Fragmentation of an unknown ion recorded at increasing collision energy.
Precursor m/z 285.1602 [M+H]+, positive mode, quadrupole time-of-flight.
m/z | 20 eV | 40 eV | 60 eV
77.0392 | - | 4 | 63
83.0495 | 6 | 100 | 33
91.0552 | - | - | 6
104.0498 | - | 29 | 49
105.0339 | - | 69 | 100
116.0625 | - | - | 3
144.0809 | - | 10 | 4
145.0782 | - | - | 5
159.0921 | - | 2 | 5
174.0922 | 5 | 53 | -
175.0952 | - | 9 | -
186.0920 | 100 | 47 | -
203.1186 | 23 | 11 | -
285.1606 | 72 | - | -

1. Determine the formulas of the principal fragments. 203.1186 C12H15N2O+, 186.0920 C12H12NO+, 174.0922 C11H12NO+, 144.0809 C10H10N+, 83.0495 C5H7O+, 77.0392 C6H5+
2. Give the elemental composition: C17H20N2O2
3. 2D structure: Cc1oc(-c2ccccc2)nc1CCNC(=O)C1CCC1
